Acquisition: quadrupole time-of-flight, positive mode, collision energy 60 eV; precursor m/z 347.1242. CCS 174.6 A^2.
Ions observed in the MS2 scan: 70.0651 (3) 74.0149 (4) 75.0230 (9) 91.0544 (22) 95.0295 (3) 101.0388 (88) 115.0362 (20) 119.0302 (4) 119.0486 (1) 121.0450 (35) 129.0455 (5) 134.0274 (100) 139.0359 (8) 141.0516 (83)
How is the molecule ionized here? [M+H]+. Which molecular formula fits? C15H20F2N2O3S. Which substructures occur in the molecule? amide, sulfonamide, benzene ring, aryl fluoride. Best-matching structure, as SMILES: CC(c1ccc(F)c(F)c1)N(C)C(=O)CCN1CCCS1(=O)=O.
